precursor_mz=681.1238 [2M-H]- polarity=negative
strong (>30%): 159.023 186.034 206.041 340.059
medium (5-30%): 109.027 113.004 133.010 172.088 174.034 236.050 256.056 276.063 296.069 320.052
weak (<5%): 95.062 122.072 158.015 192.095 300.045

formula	C11H14F3N3O4S
fragments	186.034 C6H8N3O2S-, 174.034 C5H8N3O2S-, 159.023 C5H7N2O2S-
groups	carboxylic acid; sulfonamide; pyrrolidine; imidazole; trifluoromethyl
smiles	c1c(S(=O)(=O)N2CC(C(=O)O)C(C(F)(F)F)C2)nc(C)n1C
instrument	Bruker timsTOF Pro 2
collision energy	60 eV
ccs	226.9
